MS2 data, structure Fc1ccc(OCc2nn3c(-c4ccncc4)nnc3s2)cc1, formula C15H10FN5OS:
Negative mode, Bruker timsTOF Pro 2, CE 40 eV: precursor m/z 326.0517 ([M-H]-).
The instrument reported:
81.9764 | 100
82.9850 | 8
111.0252 | 25
117.0456 | 12
145.0516 | 3
148.0089 | 4
160.0098 | 57
177.0267 | 4
186.0121 | 7
188.0162 | 47
214.0183 | 18
215.0268 | 29
CCS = 171.7
